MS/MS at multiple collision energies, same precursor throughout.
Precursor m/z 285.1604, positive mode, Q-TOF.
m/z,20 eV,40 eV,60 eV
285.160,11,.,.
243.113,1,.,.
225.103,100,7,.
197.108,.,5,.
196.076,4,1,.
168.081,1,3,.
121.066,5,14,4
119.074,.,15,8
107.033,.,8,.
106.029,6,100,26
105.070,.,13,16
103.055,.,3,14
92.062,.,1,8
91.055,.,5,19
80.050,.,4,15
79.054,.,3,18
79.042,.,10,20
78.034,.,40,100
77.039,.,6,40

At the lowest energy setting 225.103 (C14H13N2O+) is the base peak; at the highest, 78.034 (C5H4N+) is.
- Note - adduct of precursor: [M+H]+
- MS2 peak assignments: 225.103 C14H13N2O+, 121.066 C8H9O+, 119.074 C8H9N+, 106.029 C6H4NO+, 105.070 C8H9+, 103.055 C8H7+, 91.055 C7H7+, 80.050 C5H6N+
- MolecularFormula: C17H20N2O2
- Structure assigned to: N-({3-[(propan-2-yloxy)methyl]phenyl}methyl)pyridine-4-carboxamide
- Compound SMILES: CC(C)OCc1cccc(CNC(=O)c2ccncc2)c1
